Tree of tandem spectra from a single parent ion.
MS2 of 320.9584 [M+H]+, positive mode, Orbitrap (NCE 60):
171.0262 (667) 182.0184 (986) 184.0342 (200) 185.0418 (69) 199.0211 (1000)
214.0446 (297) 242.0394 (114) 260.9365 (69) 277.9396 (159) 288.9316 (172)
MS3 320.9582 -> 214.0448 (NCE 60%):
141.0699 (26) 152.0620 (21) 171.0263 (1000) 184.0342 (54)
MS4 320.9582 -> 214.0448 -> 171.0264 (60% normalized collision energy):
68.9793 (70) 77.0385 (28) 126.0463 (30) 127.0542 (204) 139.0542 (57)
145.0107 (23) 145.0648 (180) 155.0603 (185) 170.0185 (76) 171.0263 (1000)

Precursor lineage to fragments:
C14H10BrO2S+ -(CBrO)-> C13H10OS+ -(C2H3O)-> C11H7S+
Assigned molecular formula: C14H9BrO2S. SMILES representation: COc1cc2ccccc2c(=O)c2cc(Br)sc12.
